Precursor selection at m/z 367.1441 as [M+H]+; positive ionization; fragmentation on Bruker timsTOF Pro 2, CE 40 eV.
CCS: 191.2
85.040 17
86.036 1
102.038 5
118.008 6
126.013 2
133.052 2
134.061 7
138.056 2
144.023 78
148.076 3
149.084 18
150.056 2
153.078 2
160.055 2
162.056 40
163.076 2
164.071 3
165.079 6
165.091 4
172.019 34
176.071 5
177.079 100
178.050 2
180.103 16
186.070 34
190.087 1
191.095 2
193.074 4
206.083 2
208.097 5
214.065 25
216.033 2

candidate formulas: C15H20FN6O2P (-0.3 ppm), C16H22N4O4S (+1.8 ppm), C11H23ClN8O2S (+4.1 ppm), C16H22F4N2OS (-5.7 ppm), C19H24FO4P (-7.6 ppm); 93 CHNOPSFCl formulas within 10 ppm
formula: C16H22N4O4S
smiles: CCCn1c(O)nnc1SC(C)C(=O)Nc1ccc(OC)c(OC)c1
